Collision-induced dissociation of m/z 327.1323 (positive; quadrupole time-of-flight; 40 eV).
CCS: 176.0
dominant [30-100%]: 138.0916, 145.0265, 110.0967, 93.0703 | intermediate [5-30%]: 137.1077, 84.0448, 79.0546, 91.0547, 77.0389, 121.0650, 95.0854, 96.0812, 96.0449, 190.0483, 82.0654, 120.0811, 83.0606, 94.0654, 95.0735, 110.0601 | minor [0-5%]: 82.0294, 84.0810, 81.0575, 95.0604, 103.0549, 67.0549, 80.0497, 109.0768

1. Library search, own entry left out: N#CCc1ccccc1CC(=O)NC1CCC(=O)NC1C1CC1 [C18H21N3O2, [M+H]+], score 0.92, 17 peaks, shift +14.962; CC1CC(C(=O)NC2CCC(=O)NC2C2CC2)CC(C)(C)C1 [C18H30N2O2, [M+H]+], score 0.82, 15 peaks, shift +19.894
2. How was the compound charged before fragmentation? [M+H]+
3. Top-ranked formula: C16H17F3N2O2
4. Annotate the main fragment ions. 145.0265 C7H4F3+; 138.0916 C8H12NO+; 137.1077 C8H13N2+; 110.0967 C7H12N+; 93.0703 C7H9+; 91.0547 C7H7+; 84.0448 C4H6NO+; 79.0546 C6H7+
5. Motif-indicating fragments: 91.0547 = benzyl/tropylium; 77.0389 = phenyl
6. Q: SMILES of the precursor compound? C1(NC(=O)Cc2cc(F)c(F)cc2F)CCC(=O)NC1C1CC1
